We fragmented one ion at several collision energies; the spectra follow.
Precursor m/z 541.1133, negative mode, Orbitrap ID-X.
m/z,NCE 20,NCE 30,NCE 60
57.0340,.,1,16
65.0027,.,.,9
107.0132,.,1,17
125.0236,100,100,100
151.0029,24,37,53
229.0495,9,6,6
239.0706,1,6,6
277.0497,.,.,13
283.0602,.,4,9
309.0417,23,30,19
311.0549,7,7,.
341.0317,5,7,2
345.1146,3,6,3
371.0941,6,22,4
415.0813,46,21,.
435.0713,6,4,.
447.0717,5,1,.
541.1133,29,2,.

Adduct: [M-H]-
Fragments: 415.0813 C24H15O7-; 371.0941 C23H15O5-; 309.0417 C17H9O6-; 277.0497 C17H9O4-; 151.0029 C7H3O4-; 125.0236 C6H5O3-; 107.0132 C6H3O2-; 57.0340 C3H5O-
Formula: C30H22O10
Class: Biflavonoids and polyflavonoids
Np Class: Shikimates and Phenylpropanoids > Flavonoids
Smiles: O=C1c2c(O)cc(O)cc2OC(c2ccc(O)cc2)C1C1C(=O)c2c(O)cc(O)cc2OC1c1ccc(O)cc1
Main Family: Thymelaeaceae
